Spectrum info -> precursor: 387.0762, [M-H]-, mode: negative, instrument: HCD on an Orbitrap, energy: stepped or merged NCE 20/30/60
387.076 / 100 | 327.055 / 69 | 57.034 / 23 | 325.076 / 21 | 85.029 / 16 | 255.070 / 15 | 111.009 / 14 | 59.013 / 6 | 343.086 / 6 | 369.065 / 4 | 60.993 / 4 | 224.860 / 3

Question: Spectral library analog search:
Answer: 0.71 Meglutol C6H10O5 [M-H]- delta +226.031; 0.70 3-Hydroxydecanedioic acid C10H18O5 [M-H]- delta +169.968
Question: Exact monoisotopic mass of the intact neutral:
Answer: 388.0844
Question: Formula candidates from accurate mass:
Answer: C10H19F3O12 (+1.6 ppm), C18H22Cl2O5 (-2.5 ppm), C17H13FN4O6 (+4.0 ppm), C17H14ClFN6O2 (-4.1 ppm), C15H15F3N4O3S (+4.6 ppm); 94 CHNOPSFCl formulas within 5 ppm
Question: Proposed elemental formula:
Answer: C18H22Cl2O5
Question: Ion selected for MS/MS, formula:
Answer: C18H21Cl2O5-
Question: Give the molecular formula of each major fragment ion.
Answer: 343.086 C17H21Cl2O3-, 327.055 C16H17Cl2O3-, 325.076 C17H19Cl2O2-, 255.070 C14H17Cl2-, 111.009 C5H3O3-, 85.029 C4H5O2-, 59.013 C2H3O2-, 57.034 C3H5O-
Question: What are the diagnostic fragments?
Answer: 59.013 = acetate or sugar cross-ring ion
Question: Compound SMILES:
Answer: O=C(O)CC1(O)CC(CCCCCCc2ccc(Cl)cc2Cl)OC1=O
